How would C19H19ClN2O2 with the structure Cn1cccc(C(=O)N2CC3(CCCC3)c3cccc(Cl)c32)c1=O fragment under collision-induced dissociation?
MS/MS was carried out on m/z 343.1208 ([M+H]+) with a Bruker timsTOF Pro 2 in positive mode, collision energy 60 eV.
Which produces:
136.0395;1.00 <C7H6NO2+>
108.0448;0.22 <C6H6NO+>
78.0343;0.20 <C5H4N+>
80.0501;0.14 <C5H6N+>
106.0294;0.04 <C6H4NO+>
Collision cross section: 176.5
